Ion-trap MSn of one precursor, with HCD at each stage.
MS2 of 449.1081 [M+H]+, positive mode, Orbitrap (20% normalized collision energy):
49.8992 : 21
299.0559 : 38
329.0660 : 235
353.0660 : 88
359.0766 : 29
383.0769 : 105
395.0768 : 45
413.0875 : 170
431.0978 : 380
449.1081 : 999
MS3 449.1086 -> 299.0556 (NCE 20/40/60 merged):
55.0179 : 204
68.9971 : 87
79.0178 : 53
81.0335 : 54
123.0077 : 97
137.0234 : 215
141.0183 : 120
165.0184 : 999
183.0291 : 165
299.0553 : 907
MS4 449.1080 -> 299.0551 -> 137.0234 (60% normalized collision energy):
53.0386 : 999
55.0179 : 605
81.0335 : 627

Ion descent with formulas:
C21H21O11+ -(C5H10O5)-> C16H11O6+
{"formula": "C21H20O11", "class": "Phenylpropanoids and polyketides > Flavonoids > Flavonoid glycosides", "np_class": "Shikimates and Phenylpropanoids > Flavonoids", "smiles": "O=c1cc(-c2ccc(O)c(O)c2)oc2c(C3OC(CO)C(O)C(O)C3O)c(O)cc(O)c12", "name": "Orientin"}
